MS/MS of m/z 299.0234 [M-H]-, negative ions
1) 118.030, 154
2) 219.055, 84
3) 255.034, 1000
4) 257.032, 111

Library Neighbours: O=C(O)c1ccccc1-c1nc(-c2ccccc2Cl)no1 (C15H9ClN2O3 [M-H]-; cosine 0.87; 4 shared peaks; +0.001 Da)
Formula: C15H9ClN2O3
Neutral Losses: CO2 (carbon dioxide) to 255.034
Rdbe: 12
Smiles: O=C(O)c1ccccc1-c1nc(-c2ccc(Cl)cc2)no1
Instrument: Bruker timsTOF Pro 2
Collision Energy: 20 eV
Ccs: 172.1
